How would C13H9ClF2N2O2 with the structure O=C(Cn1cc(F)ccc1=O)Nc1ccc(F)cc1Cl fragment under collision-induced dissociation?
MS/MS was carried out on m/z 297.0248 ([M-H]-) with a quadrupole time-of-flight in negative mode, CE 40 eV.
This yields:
78.0347 = 36 / 79.0182 = 3 / 98.0171 = 19 / 99.0259 = 15 / 106.0300 = 93 / 112.0207 = 100 / 126.0360 = 28 / 144.0023 = 11 / 152.0161 = 4
CCS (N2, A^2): 160.3
